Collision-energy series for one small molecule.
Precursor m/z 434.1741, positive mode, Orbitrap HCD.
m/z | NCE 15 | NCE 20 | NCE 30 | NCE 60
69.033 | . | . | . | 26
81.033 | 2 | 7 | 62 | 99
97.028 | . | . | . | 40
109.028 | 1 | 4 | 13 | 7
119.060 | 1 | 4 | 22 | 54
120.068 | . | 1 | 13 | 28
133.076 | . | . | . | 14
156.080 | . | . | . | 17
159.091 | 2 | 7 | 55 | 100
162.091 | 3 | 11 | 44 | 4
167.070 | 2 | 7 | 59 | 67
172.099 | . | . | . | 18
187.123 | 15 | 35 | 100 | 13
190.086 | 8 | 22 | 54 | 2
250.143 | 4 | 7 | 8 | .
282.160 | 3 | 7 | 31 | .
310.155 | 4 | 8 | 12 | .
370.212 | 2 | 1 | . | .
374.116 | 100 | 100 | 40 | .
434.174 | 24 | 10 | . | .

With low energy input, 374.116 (C18H20N3O4S+) is the prominent product ion; with high energy input, 159.091 (C10H11N2+) is.
- By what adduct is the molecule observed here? [M+H]+
- Identify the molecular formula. C21H27N3O5S
- Assigned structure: CC(C)OCc1ccc(C(=O)N2CCC(N3c4ccccc4N(C)S3(=O)=O)CC2)o1
